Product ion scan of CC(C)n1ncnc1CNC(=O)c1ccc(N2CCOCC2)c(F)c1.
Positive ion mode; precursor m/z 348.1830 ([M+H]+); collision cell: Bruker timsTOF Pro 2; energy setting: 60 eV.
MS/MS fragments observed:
# mass  int %
109.0450  39
116.0496  12
122.0408  21
124.0565  17
135.0484  10
136.0324  11
136.0561  21
138.0718  9
152.0877  9
164.0510  10
180.0824  20
208.0778  100
